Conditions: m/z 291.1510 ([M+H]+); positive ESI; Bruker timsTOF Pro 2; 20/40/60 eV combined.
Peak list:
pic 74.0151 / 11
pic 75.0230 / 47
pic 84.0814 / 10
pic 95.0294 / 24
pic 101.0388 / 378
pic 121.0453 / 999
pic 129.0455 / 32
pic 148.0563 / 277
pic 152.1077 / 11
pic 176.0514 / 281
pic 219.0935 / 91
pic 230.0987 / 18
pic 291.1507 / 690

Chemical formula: C16H19FN2O2. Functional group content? tertiary amine; benzene ring; morpholine; aryl fluoride. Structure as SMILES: CC1(C)COCCN1Cc1coc(-c2cccc(F)c2)n1.
